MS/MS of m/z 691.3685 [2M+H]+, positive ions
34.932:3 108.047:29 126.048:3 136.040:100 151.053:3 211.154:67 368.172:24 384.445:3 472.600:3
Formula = C17H23N5O3
Precursor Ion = C34H47N10O6+
Smiles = C(C)(C)(C)c1n[nH]c(C2CN(C(=O)Cn3ccccc3=O)CCO2)n1
Instrument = Bruker timsTOF Pro 2
Collision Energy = 60 eV
Ccs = 238.8
